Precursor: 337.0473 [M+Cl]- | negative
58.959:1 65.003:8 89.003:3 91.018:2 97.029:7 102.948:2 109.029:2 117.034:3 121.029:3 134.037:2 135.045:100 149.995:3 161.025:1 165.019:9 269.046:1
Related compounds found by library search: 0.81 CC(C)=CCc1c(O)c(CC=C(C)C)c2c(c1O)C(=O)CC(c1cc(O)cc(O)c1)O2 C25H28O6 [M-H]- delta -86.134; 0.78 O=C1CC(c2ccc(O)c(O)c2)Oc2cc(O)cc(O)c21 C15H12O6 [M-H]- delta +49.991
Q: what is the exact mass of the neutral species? 302.0790
Formula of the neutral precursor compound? C16H14O6
Formula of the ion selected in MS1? C16H14ClO6-
Any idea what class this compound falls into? Flavonoids / O-methylated flavonoids
Anyone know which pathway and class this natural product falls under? Shikimates and Phenylpropanoids; Flavonoids
Structure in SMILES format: COc1cc(O)c2c(c1)OC(c1cc(O)cc(O)c1)CC2=O
Molecule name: Blumeatin
Source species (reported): Vitex agnus-castus, Dodonaea viscosa
MS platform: Orbitrap ID-X
CE: NCE 60
